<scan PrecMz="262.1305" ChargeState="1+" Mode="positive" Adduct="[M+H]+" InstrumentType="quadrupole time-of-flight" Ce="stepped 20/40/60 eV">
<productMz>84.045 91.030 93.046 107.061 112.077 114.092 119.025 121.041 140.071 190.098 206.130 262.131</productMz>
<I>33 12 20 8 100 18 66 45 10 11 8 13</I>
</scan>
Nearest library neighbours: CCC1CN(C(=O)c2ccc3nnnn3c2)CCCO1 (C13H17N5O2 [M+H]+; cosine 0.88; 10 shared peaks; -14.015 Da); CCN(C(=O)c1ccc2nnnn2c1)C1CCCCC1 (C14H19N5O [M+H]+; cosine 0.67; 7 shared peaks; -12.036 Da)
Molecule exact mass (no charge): 261.1226
Possible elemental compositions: C9H16FN5O3 (-1.9 ppm), C12H15N5O2 (+2.5 ppm), C12H23NOS2 (+4.3 ppm), C7H16ClN9 (+5.8 ppm), C11H19NO6 (+7.6 ppm); 11 CHNOPSFCl formulas within 10 ppm
Which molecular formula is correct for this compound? C12H15N5O2
Candidate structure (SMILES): CC1CN(C(=O)c2ccc3nnnn3c2)CCCO1
